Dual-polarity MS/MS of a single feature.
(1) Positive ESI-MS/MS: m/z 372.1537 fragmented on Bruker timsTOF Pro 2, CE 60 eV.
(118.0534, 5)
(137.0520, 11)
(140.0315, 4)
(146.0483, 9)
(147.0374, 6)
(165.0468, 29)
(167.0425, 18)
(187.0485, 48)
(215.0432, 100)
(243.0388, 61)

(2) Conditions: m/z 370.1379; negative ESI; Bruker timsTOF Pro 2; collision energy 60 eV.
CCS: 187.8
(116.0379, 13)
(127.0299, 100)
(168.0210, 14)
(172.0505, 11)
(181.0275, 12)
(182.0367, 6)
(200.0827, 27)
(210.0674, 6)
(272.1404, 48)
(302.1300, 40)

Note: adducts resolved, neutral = 371.1464 from 372.1537 as [M+H]+, 371.1452 from 370.1379 as [M-H]-.
{"formula": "C17H20F3N3O3", "fragments": "from the [M+H]+ precursor, 243.0388 C10H6F3N2O2+; 215.0432 C9H6F3N2O+; 187.0485 C8H6F3N2+", "smiles": "CCN(CC1CCOC1)C(=O)c1ccc2c(c1)[nH]c(=O)n2CC(F)(F)F"}
